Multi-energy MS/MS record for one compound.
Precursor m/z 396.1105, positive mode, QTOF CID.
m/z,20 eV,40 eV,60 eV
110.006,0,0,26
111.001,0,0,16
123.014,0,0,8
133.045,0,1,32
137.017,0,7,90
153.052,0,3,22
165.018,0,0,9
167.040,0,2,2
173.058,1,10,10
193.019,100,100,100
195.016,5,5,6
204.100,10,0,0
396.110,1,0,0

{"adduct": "[M+H]+", "fragments": "133.045 C9H6F+", "formula": "C17H16F3N5OS", "smiles": "CC(c1cccc(C(F)(F)F)c1)N(C)C(=O)Nc1c[nH]nc1-c1nccs1"}
